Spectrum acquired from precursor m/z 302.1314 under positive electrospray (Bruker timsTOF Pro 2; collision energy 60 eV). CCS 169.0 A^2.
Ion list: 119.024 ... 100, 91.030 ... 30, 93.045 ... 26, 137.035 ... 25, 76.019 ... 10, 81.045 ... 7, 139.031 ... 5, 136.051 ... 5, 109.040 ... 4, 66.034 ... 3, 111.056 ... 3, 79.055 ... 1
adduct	[M+H]+
formula	C13H17F2N3O3
groups	urea, pyridine
smiles	CCC1OCCC1NC(=O)Nc1ccc(OC(F)F)nc1
